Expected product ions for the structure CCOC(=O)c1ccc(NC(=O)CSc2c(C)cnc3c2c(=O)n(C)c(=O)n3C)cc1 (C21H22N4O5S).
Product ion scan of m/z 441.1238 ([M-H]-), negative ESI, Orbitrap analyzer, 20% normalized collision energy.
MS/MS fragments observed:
{441.1237   100 [C21H21N4O5S-], 367.1435   20, 250.0646   57 [C11H12N3O2S-], 236.0487   49, 195.0477   8, 193.0431   26, 181.0322   8, 164.0712   6 [C9H10NO2-]}
